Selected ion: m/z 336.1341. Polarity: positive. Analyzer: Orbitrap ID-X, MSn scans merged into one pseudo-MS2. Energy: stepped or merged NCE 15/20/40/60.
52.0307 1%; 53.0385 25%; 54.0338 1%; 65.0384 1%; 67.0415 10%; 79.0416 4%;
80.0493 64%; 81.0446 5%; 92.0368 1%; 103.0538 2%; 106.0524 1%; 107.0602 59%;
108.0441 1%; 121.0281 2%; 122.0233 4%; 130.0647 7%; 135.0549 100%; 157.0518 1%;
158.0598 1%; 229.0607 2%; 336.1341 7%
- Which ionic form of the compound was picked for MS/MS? [M+H]+
- Proposed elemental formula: C19H17N3O3
- Give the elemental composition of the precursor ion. C19H18N3O3+
- MS2 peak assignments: 135.0549 C7H7N2O+, 107.0602 C6H7N2+, 80.0493 C5H6N+
- Give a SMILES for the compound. Cc1ccc(NC(=O)N2N=C(c3ccco3)CC2c2ccco2)cc1
